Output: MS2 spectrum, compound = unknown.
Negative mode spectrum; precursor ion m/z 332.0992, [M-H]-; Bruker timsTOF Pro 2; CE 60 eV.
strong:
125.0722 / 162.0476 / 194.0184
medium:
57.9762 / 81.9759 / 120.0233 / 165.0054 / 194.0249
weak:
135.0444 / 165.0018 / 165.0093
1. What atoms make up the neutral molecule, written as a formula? C15H16FN5OS
2. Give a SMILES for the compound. n1oc(C(C)(C)C)nc1CSc1nnc(-c2ccccc2F)[nH]1
